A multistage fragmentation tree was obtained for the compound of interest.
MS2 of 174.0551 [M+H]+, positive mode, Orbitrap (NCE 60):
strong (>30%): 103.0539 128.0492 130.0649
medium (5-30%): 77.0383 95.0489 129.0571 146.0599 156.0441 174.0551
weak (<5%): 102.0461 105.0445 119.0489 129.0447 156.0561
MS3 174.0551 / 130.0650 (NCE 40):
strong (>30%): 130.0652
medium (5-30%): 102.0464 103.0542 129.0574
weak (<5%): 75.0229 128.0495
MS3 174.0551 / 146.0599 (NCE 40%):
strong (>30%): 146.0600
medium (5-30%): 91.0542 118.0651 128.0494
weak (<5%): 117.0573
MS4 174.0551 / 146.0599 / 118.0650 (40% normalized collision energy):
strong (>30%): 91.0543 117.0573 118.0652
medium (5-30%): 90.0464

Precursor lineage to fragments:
C10H8NO2+, minus CO2 gives C9H8N+
C10H8NO2+, minus CO gives C9H8NO+, minus CO gives C8H8N+
State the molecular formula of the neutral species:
C10H7NO2
Structure, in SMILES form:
O=C(O)c1cccc2ccncc12
Name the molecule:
Isoquinoline-8-carboxylic acid
